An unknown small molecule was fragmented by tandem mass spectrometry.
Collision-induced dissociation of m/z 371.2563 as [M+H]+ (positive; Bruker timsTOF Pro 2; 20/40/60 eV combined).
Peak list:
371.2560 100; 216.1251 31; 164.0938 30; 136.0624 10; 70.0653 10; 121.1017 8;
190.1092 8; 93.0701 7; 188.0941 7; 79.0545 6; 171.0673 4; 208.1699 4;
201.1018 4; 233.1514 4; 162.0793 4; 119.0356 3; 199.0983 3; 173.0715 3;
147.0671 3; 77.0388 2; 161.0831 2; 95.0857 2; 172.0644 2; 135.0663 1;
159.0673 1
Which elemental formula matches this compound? C20H30N6O. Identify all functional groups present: amide; imidazole; pyrimidine. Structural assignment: CCn1cnc2c(NC3CC(NC(=O)CCCC4CCCC4)C3)ncnc21.
